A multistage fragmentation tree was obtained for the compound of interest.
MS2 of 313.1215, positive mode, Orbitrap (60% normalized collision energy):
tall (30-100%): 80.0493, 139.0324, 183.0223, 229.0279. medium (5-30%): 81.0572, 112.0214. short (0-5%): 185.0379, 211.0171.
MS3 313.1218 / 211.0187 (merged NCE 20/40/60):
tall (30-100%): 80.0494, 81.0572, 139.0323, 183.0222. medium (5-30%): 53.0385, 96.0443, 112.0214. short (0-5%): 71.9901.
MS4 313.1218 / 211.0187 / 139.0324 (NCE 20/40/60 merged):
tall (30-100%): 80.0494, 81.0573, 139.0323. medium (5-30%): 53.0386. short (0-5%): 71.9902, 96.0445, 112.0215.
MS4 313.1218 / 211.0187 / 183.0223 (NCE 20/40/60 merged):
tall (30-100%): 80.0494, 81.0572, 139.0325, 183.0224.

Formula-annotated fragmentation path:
C14H21N2O4S+, minus C6H14O gives C8H7N2O3S+, minus C2O3 gives C6H7N2S+
C14H21N2O4S+, minus C6H14O gives C8H7N2O3S+, minus CO gives C7H7N2O2S+
So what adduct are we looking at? [M+H]+
Composition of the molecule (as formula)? C14H20N2O4S
Annotation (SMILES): CCOC(=O)c1nc2c(s1)CN(C(=O)OC(C)(C)C)CC2
